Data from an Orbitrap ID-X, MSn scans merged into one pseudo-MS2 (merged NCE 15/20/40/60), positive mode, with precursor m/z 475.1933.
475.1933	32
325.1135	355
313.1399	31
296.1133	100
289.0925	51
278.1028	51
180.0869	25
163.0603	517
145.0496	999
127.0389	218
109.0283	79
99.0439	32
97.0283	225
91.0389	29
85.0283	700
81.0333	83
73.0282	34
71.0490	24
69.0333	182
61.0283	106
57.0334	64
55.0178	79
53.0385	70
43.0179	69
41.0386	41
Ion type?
[M+NH4]+
Neutral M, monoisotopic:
457.1584
Formulas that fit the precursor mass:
C17H19F4N9O2 (-0.7 ppm), C18H32FNO7S2 (-2.1 ppm), C20H27NO11 (+2.3 ppm), C14H29ClFN9OS2 (-3.1 ppm), C17H30ClF5NO3P (+5.0 ppm); 119 CHNOPSFCl formulas within 5 ppm
Anyone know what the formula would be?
C20H27NO11
Main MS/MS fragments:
163.0603 C6H11O5+, 145.0496 C6H9O4+, 85.0283 C4H5O2+
Compute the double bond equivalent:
8
Natural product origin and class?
Amino acids and Peptides; Amino acid glycosides
Structure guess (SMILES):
N#CC(OC1OC(COC2OC(CO)C(O)C(O)C2O)C(O)C(O)C1O)c1ccccc1
